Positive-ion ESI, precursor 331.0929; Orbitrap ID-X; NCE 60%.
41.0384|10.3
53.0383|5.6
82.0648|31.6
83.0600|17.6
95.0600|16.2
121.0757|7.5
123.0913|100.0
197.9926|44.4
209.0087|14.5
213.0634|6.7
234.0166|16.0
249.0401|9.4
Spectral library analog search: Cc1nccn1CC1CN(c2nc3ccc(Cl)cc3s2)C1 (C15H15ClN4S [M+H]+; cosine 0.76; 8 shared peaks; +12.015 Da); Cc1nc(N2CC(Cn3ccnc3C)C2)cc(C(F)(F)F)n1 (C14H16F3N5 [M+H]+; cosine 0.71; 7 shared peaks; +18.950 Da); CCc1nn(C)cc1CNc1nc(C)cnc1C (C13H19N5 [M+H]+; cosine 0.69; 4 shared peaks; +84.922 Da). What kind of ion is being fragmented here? [M+H]+. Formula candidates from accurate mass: C14H14ClF3N4 (-0.9 ppm), C19H13F3O2 (-3.5 ppm), C9H17ClF2N6OS (+4.6 ppm); 40 CHNOPSFCl formulas within 5 ppm. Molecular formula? C14H14ClF3N4. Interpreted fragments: 249.0401 C10H9ClF3N2+, 234.0166 C9H6ClF3N2+, 209.0087 C7H5ClF3N2+, 197.9926 C9H3ClF2N+, 123.0913 C7H11N2+, 95.0600 C5H7N2+, 83.0600 C4H7N2+, 41.0384 C3H5+. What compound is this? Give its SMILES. Cc1nccn1CC1CN(c2ncc(C(F)(F)F)cc2Cl)C1.
